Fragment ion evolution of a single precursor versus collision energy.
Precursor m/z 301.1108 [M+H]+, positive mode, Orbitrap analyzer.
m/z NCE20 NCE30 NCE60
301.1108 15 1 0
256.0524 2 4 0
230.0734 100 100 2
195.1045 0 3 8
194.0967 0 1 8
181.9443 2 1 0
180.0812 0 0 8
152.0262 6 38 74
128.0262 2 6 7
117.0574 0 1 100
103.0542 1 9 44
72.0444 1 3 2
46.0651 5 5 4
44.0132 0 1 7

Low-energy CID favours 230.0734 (C14H13ClN+), whereas high-energy CID favours 117.0574 (C8H7N+).
1. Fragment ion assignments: 230.0734 C14H13ClN+, 152.0262 C8H7ClN+, 117.0574 C8H7N+, 103.0542 C8H7+
2. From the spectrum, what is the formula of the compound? C17H17ClN2O
3. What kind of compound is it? Benzoxazines
4. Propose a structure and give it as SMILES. c12ccc(Cl)cc1C(C)(c1ccccc1)OC(=NCC)N2
